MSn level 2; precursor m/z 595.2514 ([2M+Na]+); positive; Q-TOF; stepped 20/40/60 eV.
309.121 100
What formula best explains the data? C16H18N2O3
